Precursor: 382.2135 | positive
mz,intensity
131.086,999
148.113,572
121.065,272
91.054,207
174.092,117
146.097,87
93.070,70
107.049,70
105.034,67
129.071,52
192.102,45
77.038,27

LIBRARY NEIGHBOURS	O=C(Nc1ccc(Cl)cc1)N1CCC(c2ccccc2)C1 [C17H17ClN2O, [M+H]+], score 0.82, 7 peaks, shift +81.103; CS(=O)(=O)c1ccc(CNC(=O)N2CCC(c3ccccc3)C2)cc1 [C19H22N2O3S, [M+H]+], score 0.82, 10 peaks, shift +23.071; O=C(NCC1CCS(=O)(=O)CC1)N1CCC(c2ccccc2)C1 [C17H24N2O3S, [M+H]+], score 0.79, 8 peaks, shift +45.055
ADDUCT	[M+H]+
NEUTRAL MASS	381.2052
FORMULA	C22H27N3O3
DIAGNOSTIC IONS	91.054 = benzyl/tropylium; 77.038 = phenyl
SMILES	CCNC(=O)COc1cccc(CNC(=O)N2CCC(c3ccccc3)C2)c1
INSTRUMENT	Bruker timsTOF Pro 2
COLLISION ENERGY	40 eV
CCS	189.2
